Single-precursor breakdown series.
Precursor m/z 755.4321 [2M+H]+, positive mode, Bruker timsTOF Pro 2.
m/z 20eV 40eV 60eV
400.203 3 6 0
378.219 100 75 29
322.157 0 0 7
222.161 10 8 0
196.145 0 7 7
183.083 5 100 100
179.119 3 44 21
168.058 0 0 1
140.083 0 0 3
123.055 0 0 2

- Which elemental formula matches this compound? C20H28FN3O3
- Assigned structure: CCc1c(C(=O)NC(C)c2cc(OC)c(OC)cc2F)cnn1CC(C)C
